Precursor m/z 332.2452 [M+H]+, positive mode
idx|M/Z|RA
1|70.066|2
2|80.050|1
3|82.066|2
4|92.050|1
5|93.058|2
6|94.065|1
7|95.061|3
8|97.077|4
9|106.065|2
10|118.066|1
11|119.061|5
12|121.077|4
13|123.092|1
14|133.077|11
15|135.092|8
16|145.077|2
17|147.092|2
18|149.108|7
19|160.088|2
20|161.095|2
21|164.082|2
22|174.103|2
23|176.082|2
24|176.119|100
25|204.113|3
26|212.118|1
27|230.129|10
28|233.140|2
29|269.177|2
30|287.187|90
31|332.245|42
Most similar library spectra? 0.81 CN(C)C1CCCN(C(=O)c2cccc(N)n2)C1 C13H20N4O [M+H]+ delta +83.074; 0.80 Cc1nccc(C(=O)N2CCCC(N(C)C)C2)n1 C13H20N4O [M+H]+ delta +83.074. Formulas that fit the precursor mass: C18H29N5O (+2.2 ppm), C18H37NS2 (+3.6 ppm), C13H29F4N5 (+6.1 ppm), C15H33N5OS (-8.0 ppm); 8 CHNOPSFCl formulas within 10 ppm. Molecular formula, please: C18H29N5O. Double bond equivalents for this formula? 7. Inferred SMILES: CN1CCN(c2cccc(C(=O)NCC(C3CC3)N(C)C)n2)CC1. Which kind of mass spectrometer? Bruker timsTOF Pro 2. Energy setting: 20/40/60 eV combined. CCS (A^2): 189.6.
